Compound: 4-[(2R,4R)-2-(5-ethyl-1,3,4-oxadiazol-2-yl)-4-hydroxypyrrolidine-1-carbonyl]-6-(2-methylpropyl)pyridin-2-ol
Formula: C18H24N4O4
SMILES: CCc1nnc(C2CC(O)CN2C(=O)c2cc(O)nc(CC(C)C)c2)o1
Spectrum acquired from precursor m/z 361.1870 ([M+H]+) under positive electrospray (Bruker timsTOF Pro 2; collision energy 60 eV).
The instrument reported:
strong (>30%): 84.0807 94.0292 [C5H4NO+]
medium (5-30%): 91.0547 105.0705 108.0447 [C6H6NO+] 150.0923 [C9H12NO+] 202.0740 [C11H10N2O2+] 203.0815 [C11H11N2O2+]
